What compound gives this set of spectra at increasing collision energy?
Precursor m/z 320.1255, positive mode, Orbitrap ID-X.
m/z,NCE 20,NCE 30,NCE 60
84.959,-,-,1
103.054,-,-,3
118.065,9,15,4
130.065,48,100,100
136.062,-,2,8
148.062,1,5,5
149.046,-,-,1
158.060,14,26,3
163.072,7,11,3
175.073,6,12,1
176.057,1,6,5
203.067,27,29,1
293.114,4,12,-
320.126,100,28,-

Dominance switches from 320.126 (C16H14N7O+) to 130.065 (C9H8N+) across the collision energy range.
Adduct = [M+H]+
Formula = C16H13N7O
Smiles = O=C(Cn1ccc2ccccc21)Nc1cc(-n2cncn2)ncn1
